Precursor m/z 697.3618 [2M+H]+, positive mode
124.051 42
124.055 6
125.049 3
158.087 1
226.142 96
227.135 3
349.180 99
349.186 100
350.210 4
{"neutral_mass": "348.1762", "formula": "C18H22F2N4O", "rdbe": "9", "name": "4-[2-(2,4-difluorophenyl)ethyl]-N-(1-methyl-1H-pyrazol-5-yl)piperidine-1-carboxamide", "smiles": "Cn1nccc1NC(=O)N1CCC(CCc2ccc(F)cc2F)CC1", "instrument": "Bruker timsTOF Pro 2", "collision_energy": "40 eV"}
